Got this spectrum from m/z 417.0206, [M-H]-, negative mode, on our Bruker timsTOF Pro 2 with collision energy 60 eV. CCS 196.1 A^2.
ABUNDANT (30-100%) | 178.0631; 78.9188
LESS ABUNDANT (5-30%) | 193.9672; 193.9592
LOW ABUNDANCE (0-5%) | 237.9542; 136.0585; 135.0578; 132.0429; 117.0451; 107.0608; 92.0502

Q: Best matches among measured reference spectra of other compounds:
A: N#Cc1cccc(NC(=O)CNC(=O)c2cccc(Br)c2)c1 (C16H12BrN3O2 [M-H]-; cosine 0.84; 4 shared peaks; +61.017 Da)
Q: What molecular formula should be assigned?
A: C17H15BrN4O4
Q: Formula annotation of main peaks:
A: 193.9592 C8H5BrN-, 178.0631 C8H8N3O2-, 78.9188 Br-
Q: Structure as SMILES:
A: NC(=O)c1cc(NC(=O)CNC(=O)c2cccc(Br)c2)cc(C(N)=O)c1
Q: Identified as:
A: 5-{2-[(3-bromophenyl)formamido]acetamido}benzene-1,3-dicarboxamide
